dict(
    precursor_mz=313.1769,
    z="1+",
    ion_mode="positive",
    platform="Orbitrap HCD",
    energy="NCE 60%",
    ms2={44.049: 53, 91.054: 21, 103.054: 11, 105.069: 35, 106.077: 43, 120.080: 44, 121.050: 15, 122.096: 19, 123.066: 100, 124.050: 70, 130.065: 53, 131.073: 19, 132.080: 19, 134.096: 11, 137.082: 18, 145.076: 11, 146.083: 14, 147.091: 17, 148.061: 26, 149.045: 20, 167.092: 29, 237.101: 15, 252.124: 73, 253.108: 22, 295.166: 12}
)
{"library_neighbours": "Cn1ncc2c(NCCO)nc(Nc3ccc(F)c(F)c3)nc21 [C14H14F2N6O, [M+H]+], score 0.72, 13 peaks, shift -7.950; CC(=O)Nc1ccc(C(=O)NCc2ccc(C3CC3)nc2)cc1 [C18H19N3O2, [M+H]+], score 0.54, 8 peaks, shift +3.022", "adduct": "[M+H]+", "neutral_mass": "312.1699", "candidate_formulas": "C12H25FN2O6 (-0.1 ppm), C16H20N6O (-0.8 ppm), C18H23F3O (-1.5 ppm), C15H30ClFOS (+2.0 ppm); 15 CHNOPSFCl formulas within 5 ppm", "formula": "C16H20N6O", "smiles": "Cc1cc(C)cc(Nc2nc(NCCO)c3cnn(C)c3n2)c1"}
